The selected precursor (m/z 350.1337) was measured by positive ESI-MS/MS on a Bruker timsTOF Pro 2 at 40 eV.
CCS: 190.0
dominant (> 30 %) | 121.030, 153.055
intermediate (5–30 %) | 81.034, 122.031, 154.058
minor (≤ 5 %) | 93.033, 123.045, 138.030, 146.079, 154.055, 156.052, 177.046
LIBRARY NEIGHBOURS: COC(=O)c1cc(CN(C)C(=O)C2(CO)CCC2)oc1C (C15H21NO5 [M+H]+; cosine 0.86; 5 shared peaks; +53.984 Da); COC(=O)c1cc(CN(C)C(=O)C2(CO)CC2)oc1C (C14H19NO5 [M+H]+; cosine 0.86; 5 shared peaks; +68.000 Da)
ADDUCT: [M+H]+
FORMULA: C16H19N3O6
PRECURSOR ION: C16H20N3O6+
FRAGMENTS: 153.055 C8H9O3+; 121.030 C7H5O2+; 81.034 C5H5O+
GROUPS: ester; amide; methoxy; urea; furan
SMILES: COC(=O)c1cc(CNC(=O)CNC(=O)NCc2ccco2)oc1C
